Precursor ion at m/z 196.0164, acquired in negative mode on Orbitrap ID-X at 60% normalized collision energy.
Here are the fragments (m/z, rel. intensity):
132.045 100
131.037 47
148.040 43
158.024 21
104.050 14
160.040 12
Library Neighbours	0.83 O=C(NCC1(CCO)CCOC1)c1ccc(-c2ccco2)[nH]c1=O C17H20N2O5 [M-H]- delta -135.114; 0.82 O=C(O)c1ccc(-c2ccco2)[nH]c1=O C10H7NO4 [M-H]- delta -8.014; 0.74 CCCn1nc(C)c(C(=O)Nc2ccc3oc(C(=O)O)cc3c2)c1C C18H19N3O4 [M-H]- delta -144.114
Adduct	[M+Cl]-
Formula	C9H7NO2
Fragments	160.040 C9H6NO2-; 132.045 C8H6NO-; 131.037 C8H5NO-; 104.050 C7H6N-
Rdbe	7
Class	Hydroxyindoles
Groups	aldehyde, phenol, benzene ring, indole
Smiles	O=Cc1c[nH]c2cccc(O)c12
Name	4-hydroxy-1H-indole-3-carbaldehyde
Reported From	Arabidopsis thaliana
